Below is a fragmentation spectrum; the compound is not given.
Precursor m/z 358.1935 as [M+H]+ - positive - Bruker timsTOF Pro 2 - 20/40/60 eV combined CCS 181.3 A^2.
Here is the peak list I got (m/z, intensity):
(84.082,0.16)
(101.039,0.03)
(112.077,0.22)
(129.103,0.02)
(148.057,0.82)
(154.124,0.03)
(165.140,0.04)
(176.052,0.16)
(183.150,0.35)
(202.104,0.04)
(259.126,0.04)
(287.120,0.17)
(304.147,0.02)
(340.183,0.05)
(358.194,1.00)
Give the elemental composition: C20H24FN3O2. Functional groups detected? amide, benzene ring, indole, piperidine, aryl fluoride. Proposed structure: C(NC(=O)C1CCCN(C(=O)Cc2c[nH]c3ccc(F)cc23)C1)C1CC1. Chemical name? N-(cyclopropylmethyl)-1-[2-(5-fluoro-1H-indol-3-yl)acetyl]piperidine-3-carboxamide.
